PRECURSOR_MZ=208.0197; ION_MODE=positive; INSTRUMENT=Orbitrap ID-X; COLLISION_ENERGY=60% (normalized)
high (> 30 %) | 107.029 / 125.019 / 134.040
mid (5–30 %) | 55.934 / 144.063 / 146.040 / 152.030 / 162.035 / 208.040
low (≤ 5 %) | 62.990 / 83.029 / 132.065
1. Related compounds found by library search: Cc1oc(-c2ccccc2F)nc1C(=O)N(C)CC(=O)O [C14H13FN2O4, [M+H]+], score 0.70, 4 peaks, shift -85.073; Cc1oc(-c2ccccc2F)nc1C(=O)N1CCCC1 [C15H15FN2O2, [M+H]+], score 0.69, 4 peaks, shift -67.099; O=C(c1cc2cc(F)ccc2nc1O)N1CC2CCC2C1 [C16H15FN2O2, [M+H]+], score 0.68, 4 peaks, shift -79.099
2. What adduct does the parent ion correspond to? [M+H-H2O]+
3. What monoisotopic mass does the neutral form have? 225.0237
4. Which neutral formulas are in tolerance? C13H4FNO2 (+1.7 ppm), C6H12NO4PS (+2.3 ppm), C10H5F2NO3 (-3.4 ppm); 9 CHNOPSFCl formulas within 5 ppm
5. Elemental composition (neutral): C10H5F2NO3
6. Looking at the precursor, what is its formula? C10H4F2NO2+
7. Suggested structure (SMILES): O=C(O)c1c[nH]c2cc(F)c(F)cc2c1=O
8. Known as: 6,7-difluoro-4-oxo-1,4-dihydroquinoline-3-carboxylic acid
